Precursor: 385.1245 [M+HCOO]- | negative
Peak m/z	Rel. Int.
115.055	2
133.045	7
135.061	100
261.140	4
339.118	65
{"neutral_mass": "340.1257", "candidate_formulas": "C16H21FN2O3S (+1.8 ppm), C11H16N8O5 (+5.7 ppm), C9H18F2N8O2S (+6.3 ppm); 69 CHNOPSFCl formulas within 10 ppm", "formula": "C16H21FN2O3S", "fragments": "339.118 C16H20FN2O3S-; 261.140 C15H18FN2O-; 135.061 C9H8F-; 133.045 C9H6F-", "neutral_losses": "CH2O2 (formic acid from the adduct) to 339.118", "groups": "amide; sulfonamide; benzene ring; piperidine; aryl fluoride", "smiles": "C(=CCC(=O)NC1CCCN(S(C)(=O)=O)C1)c1cccc(F)c1", "name": "4-(3-fluorophenyl)-N-(1-methanesulfonylpiperidin-3-yl)but-3-enamide", "instrument": "Bruker timsTOF Pro 2", "collision_energy": "stepped 20/40/60 eV", "ccs": "191.7"}
